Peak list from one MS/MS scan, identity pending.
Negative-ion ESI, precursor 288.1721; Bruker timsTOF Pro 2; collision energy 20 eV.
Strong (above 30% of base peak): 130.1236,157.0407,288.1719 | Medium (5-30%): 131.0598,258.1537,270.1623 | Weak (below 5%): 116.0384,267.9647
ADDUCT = [M-H]-
NEUTRAL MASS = 289.1790
FRAGMENTS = 270.1623 C16H20N3O-, 157.0407 C9H5N2O-, 131.0598 C8H7N2-, 130.1236 C7H16NO-, 116.0384 C7H4N2-
NEUTRAL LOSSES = H2O (water) to 270.1623
FORMULA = C16H23N3O2
RDBE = 7
GROUPS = amide, alcohol, aniline nitrogen, nitrile, benzene ring
SMILES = CCCCC(C)(CO)NC(=O)CNc1ccc(C#N)cc1
